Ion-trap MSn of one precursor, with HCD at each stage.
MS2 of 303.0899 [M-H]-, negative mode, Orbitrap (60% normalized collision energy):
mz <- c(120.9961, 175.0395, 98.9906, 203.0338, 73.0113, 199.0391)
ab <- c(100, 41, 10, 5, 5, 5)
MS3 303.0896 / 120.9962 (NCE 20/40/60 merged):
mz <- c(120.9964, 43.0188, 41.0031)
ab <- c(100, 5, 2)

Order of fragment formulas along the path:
C13H19O6S-, minus C10H14O3 gives C3H5O3S-
Proposed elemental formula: C13H20O6S
Suggested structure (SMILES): CC1CCC(=O)CC(SCC(O)C(=O)O)CCC(=O)O1
Name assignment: 2-hydroxy-3-(10-methyl-2,7-dioxooxecan-5-yl)sulfanylpropanoic acid
